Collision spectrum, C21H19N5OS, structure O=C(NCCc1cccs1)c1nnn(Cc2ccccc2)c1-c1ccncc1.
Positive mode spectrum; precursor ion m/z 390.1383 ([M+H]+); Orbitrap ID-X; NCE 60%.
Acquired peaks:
91.0536 (100.0) = C7H7+
104.0489 (13.6)
111.0258 (39.2) = C6H7S+
117.0442 (7.6)
131.0599 (12.7)
134.0470 (5.7)
145.0393 (13.4)
207.0917 (11.8)
